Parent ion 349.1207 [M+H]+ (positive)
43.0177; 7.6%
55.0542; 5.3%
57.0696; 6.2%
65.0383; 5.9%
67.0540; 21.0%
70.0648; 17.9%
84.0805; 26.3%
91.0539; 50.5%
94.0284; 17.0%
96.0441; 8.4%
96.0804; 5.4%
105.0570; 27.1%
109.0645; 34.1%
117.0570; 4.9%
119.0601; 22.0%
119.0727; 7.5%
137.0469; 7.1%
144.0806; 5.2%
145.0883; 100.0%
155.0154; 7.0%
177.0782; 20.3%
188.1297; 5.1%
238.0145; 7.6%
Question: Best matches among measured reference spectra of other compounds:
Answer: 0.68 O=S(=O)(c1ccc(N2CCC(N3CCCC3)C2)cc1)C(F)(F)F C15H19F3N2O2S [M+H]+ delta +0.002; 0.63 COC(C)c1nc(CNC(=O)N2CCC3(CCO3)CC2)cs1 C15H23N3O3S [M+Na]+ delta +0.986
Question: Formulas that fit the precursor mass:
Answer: C17H20N2O4S (-2.7 ppm), C9H19ClF2N6O4 (+2.8 ppm), C14H22Cl2N4O2 (+4.1 ppm), C12H23F2O7P (-4.4 ppm); 48 CHNOPSFCl formulas within 5 ppm
Question: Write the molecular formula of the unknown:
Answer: C17H20N2O4S
Question: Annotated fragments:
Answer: 177.0782 C10H11NO2+; 119.0601 C7H7N2+; 91.0539 C7H7+; 84.0805 C5H10N+; 67.0540 C5H7+
Question: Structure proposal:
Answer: Cc1ccc(S(=O)(=O)n2ccc(C(=O)N3CCC(CO)C3)c2)cc1
Question: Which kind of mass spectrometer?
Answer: Orbitrap ID-X
Question: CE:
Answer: NCE 60%
